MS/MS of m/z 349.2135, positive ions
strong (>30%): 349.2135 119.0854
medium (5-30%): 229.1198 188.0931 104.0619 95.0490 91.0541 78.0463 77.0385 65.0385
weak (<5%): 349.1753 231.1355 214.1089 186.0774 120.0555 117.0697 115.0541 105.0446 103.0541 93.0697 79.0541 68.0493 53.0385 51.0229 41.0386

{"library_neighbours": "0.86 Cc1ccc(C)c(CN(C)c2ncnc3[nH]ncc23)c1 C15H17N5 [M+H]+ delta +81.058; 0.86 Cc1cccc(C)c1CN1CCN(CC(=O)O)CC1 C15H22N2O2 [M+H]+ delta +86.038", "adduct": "[M+H]+", "neutral_mass": "348.2062", "formula": "C20H24N6", "fragments": "229.1198 C11H13N6+, 188.0931 C9H10N5+, 119.0854 C9H11+, 104.0619 C8H8+, 103.0541 C8H7+, 91.0541 C7H7+, 77.0385 C6H5+, 65.0385 C5H5+", "diagnostic_ions": "91.0541 = benzyl/tropylium, 77.0385 = phenyl", "rdbe": "12", "name": "3-{4-[(2,5-dimethylphenyl)methyl]piperazin-1-yl}-6-(1H-pyrazol-1-yl)pyridazine", "smiles": "Cc1ccc(C)c(CN2CCN(c3ccc(-n4cccn4)nn3)CC2)c1", "instrument": "Orbitrap ID-X, MSn scans merged into one pseudo-MS2", "collision_energy": "merged NCE 20/30/40/60"}
